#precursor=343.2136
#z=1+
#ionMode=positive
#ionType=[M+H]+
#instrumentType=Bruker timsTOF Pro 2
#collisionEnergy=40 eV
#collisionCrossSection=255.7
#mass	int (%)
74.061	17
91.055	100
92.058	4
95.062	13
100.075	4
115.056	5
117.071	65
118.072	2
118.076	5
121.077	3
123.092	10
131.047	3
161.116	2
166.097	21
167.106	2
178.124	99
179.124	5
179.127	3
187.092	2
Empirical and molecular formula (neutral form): C19H26N4O2
Compound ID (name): 2-benzyl-N-[3-(5-methyl-1H-pyrazol-4-yl)propyl]morpholine-4-carboxamide
Report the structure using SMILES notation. Cc1[nH]ncc1CCCNC(=O)N1CCOC(Cc2ccccc2)C1
